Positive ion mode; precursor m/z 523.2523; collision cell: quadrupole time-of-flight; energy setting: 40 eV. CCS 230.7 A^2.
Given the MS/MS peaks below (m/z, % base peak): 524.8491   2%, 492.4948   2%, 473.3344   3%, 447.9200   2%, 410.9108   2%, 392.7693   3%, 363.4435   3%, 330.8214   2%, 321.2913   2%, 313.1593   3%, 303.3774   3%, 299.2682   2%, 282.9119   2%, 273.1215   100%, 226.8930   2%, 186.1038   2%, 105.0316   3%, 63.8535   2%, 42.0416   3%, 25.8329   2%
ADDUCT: [2M+Na]+
FORMULA: C13H18N2O3
FRAGMENTS: 273.1215 C13H18N2NaO3+
GROUPS: amide; alcohol; pyrrolidine
SMILES: CC1(O)CCN(C(=O)c2onc3c2CCCC3)C1
